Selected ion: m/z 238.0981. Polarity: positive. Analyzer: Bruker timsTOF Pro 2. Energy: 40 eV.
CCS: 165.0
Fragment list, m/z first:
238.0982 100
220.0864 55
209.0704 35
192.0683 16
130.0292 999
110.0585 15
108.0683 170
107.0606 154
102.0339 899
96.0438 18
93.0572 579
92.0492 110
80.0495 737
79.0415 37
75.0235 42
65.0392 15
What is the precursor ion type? [M+H]+. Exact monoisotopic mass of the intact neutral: 237.0902. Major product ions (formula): 130.0292 C8H4NO+, 108.0683 C6H8N2+, 102.0339 C7H4N+, 93.0572 C6H7N+, 80.0495 C5H6N+. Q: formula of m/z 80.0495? C5H6N+. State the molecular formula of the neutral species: C14H11N3O. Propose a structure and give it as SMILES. N#Cc1cccc(C(=O)NCc2ccncc2)c1.
